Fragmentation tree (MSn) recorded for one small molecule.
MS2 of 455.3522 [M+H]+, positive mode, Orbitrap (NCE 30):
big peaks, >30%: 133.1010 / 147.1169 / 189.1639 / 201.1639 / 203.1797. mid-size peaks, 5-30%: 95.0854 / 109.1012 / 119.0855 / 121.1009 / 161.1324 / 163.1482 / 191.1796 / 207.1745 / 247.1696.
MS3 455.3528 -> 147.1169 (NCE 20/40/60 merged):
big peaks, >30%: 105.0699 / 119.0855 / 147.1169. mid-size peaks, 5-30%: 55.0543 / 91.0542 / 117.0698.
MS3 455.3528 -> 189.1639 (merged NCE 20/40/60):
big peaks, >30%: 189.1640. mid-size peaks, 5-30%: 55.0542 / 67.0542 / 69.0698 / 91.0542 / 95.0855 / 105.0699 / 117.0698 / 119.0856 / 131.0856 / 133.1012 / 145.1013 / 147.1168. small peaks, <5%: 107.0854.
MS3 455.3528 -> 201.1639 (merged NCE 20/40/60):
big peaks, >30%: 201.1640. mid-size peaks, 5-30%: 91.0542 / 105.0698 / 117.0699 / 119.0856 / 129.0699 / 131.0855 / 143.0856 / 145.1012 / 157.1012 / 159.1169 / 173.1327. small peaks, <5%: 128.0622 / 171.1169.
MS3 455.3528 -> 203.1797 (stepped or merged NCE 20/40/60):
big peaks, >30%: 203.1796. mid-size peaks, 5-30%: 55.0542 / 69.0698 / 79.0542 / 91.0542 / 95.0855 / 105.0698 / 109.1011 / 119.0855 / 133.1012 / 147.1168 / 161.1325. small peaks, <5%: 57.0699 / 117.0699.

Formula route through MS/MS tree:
C30H47O3+ -(C19H32O3)-> C11H15+
C30H47O3+ -(C16H26O3)-> C14H21+
C30H47O3+ -(C15H26O3)-> C15H21+
C30H47O3+ -(C15H24O3)-> C15H23+
formula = C30H46O3
class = Prenol lipids / Triterpenoids
smiles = CC1CCC23CCC4(C)C5(C)CCC6C(C)(C)C(O)CCC6(C)C5C=CC4(OC2=O)C3C1C
name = 3-Hydroxy-11-ursen-28,13-olide
